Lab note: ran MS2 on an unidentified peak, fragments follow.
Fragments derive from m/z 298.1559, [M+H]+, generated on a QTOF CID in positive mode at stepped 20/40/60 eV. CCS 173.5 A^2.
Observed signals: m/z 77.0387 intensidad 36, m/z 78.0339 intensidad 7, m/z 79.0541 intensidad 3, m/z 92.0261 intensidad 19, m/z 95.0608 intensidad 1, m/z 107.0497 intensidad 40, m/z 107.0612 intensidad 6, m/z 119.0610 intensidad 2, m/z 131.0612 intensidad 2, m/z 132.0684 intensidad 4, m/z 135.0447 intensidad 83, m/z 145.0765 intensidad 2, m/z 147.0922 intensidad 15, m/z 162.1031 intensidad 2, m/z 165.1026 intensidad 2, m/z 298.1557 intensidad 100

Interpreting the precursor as [M+H]+ gives M = 298.1559 - 1.0073, i.e. 297.1486 Da.
22 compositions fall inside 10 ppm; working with C17H19N3O2 (+3.0 ppm; RDBE 10).
Product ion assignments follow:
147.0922 C9H11N2+, loss of C8H9NO2
135.0447 C8H7O2+, loss of C9H13N3; methylenedioxybenzyl or methoxybenzoyl
107.0497 C7H7O+, loss of C10H13N3O
78.0339 C5H4N+, loss of C12H16N2O2
77.0387 C6H5+, loss of C11H15N3O2; phenyl
Each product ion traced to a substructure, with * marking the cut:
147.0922 *C1CCN(c2ccccn2)C1
135.0447 *C(=O)c1cccc(OC)c1
107.0497 *c1cccc(OC)c1
78.0339 *c1ccccn1
Verdict: COc1cccc(C(=O)NC2CCN(c3ccccn3)C2)c1 (formula C17H19N3O2).
